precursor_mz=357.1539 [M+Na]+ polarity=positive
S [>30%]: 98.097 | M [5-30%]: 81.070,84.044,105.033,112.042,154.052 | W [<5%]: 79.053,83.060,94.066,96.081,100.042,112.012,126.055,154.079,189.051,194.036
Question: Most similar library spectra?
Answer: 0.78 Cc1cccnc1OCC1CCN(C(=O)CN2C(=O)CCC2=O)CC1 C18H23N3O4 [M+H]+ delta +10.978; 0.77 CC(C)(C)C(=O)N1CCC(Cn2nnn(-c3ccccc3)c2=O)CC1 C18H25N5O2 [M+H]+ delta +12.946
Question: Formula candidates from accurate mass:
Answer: C16H22N4O4 (+1.7 ppm), C11H23ClN8O2 (+4.3 ppm), C14H27FN4S2 (-4.3 ppm), C16H23ClN6 (-7.8 ppm), C14H21F3N4O2 (+9.0 ppm); 34 CHNOPSFCl formulas within 10 ppm
Question: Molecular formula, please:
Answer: C16H22N4O4
Question: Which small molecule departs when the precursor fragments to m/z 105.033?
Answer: C9H17N4NaO3
Question: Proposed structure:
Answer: Cc1nc(C2(NC(=O)CCN3C(=O)CCC3=O)CCCCC2)no1
Question: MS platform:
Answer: Bruker timsTOF Pro 2
Question: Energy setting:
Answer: 60 eV
Question: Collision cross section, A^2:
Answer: 181.2
